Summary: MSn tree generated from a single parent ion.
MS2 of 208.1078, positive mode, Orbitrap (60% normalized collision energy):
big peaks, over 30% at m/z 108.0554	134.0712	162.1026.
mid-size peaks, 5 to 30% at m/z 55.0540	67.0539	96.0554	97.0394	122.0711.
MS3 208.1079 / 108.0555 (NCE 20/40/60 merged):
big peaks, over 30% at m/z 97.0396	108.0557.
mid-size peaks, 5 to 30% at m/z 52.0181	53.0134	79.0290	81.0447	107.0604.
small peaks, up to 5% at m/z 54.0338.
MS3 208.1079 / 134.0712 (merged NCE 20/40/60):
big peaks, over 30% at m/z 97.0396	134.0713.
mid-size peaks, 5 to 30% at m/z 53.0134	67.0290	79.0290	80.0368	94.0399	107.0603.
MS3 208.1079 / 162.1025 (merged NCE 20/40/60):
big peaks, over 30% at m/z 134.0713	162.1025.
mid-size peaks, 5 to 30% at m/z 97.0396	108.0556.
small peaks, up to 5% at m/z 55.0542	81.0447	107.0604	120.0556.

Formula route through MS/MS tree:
C10H14N3O2+, minus C5H8O2 gives C5H6N3+
C10H14N3O2+, minus C3H6O2 gives C7H8N3+
C10H14N3O2+, minus CH2O2 gives C9H12N3+
Q: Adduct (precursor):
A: [M+H]+
Q: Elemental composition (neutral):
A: C10H13N3O2
Q: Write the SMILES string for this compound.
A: O=C(O)C1CCCN(c2ncccn2)C1
